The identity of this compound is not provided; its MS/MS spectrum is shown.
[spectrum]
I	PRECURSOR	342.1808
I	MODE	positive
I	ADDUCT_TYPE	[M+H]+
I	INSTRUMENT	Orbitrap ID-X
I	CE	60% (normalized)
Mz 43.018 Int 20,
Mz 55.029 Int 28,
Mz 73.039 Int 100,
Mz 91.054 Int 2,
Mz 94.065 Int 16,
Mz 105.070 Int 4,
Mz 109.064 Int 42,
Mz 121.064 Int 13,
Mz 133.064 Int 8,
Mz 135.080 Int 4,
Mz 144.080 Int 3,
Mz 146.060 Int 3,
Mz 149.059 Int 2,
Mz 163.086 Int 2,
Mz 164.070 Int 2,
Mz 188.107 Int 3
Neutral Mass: 341.1739
Precursor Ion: C19H24N3O3+
Fragments: 109.064 C7H9O+, 94.065 C6H8N+, 73.039 C2H5N2O+, 55.029 C2H3N2+, 43.018 C2H3O+
Formula: C19H23N3O3
Rdbe: 10
Groups: amide; urea; benzene ring
Smiles: Cc1ccc(C(C)C)c(OCC(=O)NNC(=O)Nc2ccccc2)c1
